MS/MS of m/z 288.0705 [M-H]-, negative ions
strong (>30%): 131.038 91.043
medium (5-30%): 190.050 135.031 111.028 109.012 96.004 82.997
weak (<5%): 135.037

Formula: C15H15NO3S
Fragments: 135.031 C7H5NO2-, 131.038 C8H5NO-, 96.004 C5H4S-, 91.043 C6H5N-, 82.997 C4H3S-
Rdbe: 9
Smiles: COC(=O)c1cccc(NC(=O)CCc2cccs2)c1
Instrument: Bruker timsTOF Pro 2
Collision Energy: 60 eV
Ccs: 173.2
